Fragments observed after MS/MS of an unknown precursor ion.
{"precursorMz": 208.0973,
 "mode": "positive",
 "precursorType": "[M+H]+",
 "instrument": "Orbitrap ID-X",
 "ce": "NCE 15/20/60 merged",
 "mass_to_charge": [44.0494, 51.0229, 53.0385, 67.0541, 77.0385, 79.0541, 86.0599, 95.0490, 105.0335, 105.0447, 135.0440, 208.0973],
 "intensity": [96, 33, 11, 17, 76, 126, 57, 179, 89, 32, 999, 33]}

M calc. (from [M+H]+): 208.0973 - 1.0073 = 207.0900 Da
Within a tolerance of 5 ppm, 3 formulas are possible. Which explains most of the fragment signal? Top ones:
C11H13NO3 +2.3 ppm, 98%
C8H14FNO4 -3.2 ppm, 11%
C9H15F2NS +3.4 ppm, 16%
The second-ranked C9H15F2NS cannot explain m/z 135.0440, whereas C11H13NO3 assigns it as C8H7O2+.
C11H13NO3 (+2.3 ppm, RDBE 6) gives the best fit to the product ions.
My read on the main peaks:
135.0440 C8H7O2+, loss of C3H7NO; methylenedioxybenzyl or methoxybenzoyl
105.0335 C7H5O+, loss of C4H9NO2
95.0490 C6H7O+, loss of C5H7NO2
86.0599 C4H8NO+, loss of C7H6O2
79.0541 C6H7+, loss of C5H7NO3
77.0385 C6H5+, loss of C5H9NO3; phenyl
44.0494 C2H6N+, loss of C9H8O3
Confirmed: CC(=O)N(C)Cc1ccc2c(c1)OCO2 (C11H13NO3).
